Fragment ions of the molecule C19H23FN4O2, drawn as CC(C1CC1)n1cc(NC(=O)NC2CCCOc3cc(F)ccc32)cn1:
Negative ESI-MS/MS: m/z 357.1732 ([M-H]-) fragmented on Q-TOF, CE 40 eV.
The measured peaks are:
111.0255 100
81.0341 74
163.0570 14
138.0359 14
150.1039 13
178.0310 7
108.0211 5
136.0198 4
91.0188 2
206.0639 2
